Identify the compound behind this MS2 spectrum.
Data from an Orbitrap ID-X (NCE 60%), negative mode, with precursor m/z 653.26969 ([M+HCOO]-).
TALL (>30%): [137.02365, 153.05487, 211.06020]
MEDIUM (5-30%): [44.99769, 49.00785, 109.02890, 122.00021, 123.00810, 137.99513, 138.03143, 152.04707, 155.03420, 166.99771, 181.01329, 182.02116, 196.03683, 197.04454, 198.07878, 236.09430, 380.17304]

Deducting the [M+HCOO]- adduct from the precursor gives 653.26969 - 44.9982 = 608.2715 Da.
Within 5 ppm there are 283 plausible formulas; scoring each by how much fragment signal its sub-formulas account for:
C22H42ClN10O6P 0.0 ppm, 100%
C24H39F3N8O5S -0.2 ppm, 100%
C26H36F3N10O2P +0.4 ppm, 100%
C26H37FN8O8 -0.6 ppm, 100%
C33H40N2O9 -3.1 ppm, 100%
Equal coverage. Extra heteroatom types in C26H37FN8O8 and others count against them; C33H40N2O9 stands (-3.1 ppm, RDBE 15).
Explaining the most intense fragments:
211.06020 C10H11O5-, loss of C24H30N2O6
155.03420 C7H7O4-, loss of C27H34N2O7
153.05487 C8H9O3-, loss of C26H32N2O8
152.04707 C8H8O3-, loss of C26H33N2O8
109.02890 C6H5O2-, loss of C28H36N2O9
49.00785 C4H-, loss of C30H40N2O11
44.99769 CHO2-, loss of C33H40N2O9
Substructures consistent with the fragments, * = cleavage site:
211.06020 *OC(=O)c1cc(OC)c(OC)c(OC)c1
The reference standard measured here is reserpine, C33H40N2O9, COC(=O)C1C2CC3c4[nH]c5cc(OC)ccc5c4CCN3CC2CC(OC(=O)c2cc(OC)c(OC)c(OC)c2)C1OC.
What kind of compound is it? Alkaloids and derivatives / Yohimbine alkaloids
